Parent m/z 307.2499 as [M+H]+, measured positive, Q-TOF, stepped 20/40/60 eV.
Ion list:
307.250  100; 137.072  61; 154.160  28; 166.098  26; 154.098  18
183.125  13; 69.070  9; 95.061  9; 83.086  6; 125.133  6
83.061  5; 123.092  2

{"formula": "C17H30N4O", "groups": "amide, secondary amine, pyrazole", "smiles": "CC1CC(C)(C)CCC1NCC(Cc1cnn(C)c1)C(N)=O", "name": "2-[(1-methyl-1H-pyrazol-4-yl)methyl]-3-[(2,4,4-trimethylcyclohexyl)amino]propanamide"}
